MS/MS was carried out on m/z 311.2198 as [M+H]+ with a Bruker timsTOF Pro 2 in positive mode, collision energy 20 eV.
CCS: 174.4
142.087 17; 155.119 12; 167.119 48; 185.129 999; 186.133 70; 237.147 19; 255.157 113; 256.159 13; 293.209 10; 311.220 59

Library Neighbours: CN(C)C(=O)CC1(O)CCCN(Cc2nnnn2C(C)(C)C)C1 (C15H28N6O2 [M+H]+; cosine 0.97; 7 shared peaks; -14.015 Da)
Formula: C14H26N6O2
Fragments: 255.157 C10H19N6O2+, 185.129 C9H17N2O2+, 167.119 C9H15N2O+
Neutral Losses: C4H8 (butene) to 255.157
Smiles: C(c1nnnn1C(C)(C)C)N1CCCC(O)(CC(=O)NC)C1
